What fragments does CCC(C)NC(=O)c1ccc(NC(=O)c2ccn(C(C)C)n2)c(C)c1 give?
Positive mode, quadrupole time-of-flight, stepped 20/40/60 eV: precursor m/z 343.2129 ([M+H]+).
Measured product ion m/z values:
- Strong (> 30 %): 95.024 [C4H3N2O+],137.071 [C7H9N2O+],343.214 [C19H27N4O2+]
- Medium (5–30 %): 133.077 [C8H9N2+],134.060 [C8H8NO+],135.044,189.139 [C12H17N2+],270.124 [C15H16N3O2+]
- Weak (≤ 5 %): 106.065 [C7H8N+],244.144 [C14H18N3O+],287.150 [C15H19N4O2+]
